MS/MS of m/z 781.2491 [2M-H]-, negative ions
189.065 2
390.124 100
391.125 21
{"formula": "C15H20F3N5O2S", "smiles": "CC(C)n1cnc(S(=O)(=O)NCC2CCc3nc(C(F)(F)F)cn3C2)c1", "instrument": "Bruker timsTOF Pro 2", "collision_energy": "20/40/60 eV combined", "ccs": "264.2"}
